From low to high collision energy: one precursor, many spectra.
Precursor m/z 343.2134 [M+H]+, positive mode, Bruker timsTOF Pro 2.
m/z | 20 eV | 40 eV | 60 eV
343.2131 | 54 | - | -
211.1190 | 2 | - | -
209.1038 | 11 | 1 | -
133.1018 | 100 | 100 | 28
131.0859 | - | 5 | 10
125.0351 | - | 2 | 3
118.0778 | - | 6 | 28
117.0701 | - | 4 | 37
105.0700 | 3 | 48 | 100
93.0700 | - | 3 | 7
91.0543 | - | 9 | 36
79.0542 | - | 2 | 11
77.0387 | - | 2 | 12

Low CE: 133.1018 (C10H13+) most intense. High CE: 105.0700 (C8H9+) most intense.
1. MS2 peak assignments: 209.1038 C9H13N4O2+; 133.1018 C10H13+; 131.0859 C10H11+; 118.0778 C9H10+; 117.0701 C9H9+; 105.0700 C8H9+; 91.0543 C7H7+; 79.0542 C6H7+
2. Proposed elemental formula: C19H26N4O2
3. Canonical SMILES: Cc1n[nH]c(C(=O)N2CCN(Cc3ccc(C(C)C)cc3)CC2)c1O
